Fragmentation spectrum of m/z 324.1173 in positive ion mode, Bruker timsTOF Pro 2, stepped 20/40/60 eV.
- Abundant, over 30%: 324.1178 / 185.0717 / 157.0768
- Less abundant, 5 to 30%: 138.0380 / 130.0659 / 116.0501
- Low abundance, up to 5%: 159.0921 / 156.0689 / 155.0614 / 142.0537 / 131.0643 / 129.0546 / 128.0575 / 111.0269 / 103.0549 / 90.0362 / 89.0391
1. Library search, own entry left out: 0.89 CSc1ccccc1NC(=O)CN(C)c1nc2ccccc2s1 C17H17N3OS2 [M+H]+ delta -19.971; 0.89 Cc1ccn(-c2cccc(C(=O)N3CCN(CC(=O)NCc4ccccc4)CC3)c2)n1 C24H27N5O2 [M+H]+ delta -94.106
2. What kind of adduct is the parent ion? [M+H]+
3. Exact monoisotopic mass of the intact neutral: 323.1092
4. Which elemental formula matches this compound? C18H17N3OS
5. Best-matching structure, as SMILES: CSc1ccc(NC(=O)c2cccc(-n3ccc(C)n3)c2)cc1
6. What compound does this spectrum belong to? 3-(3-methyl-1H-pyrazol-1-yl)-N-[4-(methylsulfanyl)phenyl]benzamide
